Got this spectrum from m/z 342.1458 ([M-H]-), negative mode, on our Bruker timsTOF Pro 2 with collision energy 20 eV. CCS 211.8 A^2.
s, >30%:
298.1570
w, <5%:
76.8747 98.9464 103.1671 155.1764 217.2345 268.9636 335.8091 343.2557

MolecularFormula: C18H21N3O4
Enter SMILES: CC(C)c1cc(C(=O)NC(C(=O)O)c2ccc3c(c2)CCO3)nn1C
